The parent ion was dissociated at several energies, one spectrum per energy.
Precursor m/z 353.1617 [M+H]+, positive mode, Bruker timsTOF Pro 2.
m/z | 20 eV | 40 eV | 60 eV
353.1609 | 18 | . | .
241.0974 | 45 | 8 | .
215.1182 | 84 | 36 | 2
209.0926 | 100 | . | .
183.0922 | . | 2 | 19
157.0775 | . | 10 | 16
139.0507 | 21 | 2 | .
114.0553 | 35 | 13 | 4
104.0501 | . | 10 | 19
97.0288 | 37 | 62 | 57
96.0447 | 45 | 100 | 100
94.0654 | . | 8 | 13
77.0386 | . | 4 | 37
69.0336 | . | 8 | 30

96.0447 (C5H6NO+) becomes the base peak at high energy, while 209.0926 (C10H13N2O3+) holds that role at low energy.
fragments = 241.0974 C14H13N2O2+; 215.1182 C13H15N2O+; 209.0926 C10H13N2O3+; 183.0922 C12H11N2+; 157.0775 C10H9N2+; 139.0507 C6H7N2O2+; 114.0553 C5H8NO2+; 97.0288 C5H5O2+
formula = C19H20N4O3
smiles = Cc1ocnc1CNC(=O)C1CCOC1c1cnn(-c2ccccc2)c1
